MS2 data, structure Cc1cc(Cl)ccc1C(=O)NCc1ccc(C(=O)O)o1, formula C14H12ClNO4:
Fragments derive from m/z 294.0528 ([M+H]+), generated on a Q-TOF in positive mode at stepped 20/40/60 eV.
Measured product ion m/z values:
69.033 <43> = C4H5O+, 79.017 <296> = C5H3O+, 89.038 <48> = C7H5+, 97.029 <184> = C5H5O2+, 98.999 <25>, 109.028 <25> = C6H5O2+, 125.022 <999> = C6H5O3+, 152.026 <26> = C8H7ClN+, 153.011 <618> = C8H6ClO+, 276.043 <287> = C14H11ClNO3+, 294.054 <23> = C14H13ClNO4+
